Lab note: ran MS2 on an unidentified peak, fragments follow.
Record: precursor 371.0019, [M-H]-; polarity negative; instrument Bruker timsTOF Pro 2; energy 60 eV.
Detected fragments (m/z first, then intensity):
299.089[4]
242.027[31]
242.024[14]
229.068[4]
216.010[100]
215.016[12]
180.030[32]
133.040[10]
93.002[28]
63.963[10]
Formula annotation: C15H14Cl2N2O3S
Output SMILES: CCS(=O)(=O)Nc1ccc(NC(=O)c2ccc(Cl)cc2Cl)cc1
What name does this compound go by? 2,4-dichloro-N-(4-ethanesulfonamidophenyl)benzamide
